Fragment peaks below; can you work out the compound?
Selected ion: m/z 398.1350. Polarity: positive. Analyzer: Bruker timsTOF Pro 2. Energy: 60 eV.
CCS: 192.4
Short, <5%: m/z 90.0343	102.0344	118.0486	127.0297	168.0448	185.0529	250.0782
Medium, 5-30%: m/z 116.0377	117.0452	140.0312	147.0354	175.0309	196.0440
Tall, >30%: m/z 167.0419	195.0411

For [M+H]+ the neutral molecule weighs 398.1350 - 1.0073 = 397.1277.
Taking C18H21F2N3O3S from the 142 candidates at 10 ppm (+1.4 ppm error, RDBE 9).
Interpreting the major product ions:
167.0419 C8H5F2N2+, loss of C10H17NO3S
147.0354 C8H4FN2+, loss of C10H18FNO3S
117.0452 C7H5N2+, loss of C11H17F2NO3S
Explained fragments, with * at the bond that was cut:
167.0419 *c1ccc2[nH]c(C(F)F)nc2c1
117.0452 *c1ccc2[nH]c(*)nc2c1
Annotated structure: 4-[2-(difluoromethyl)-1H-1,3-benzodiazole-5-carbonyl]-1lambda6-thia-4-azaspiro[5.5]undecane-1,1-dione (C18H21F2N3O3S), O=C(c1ccc2[nH]c(C(F)F)nc2c1)N1CCS(=O)(=O)C2(CCCCC2)C1
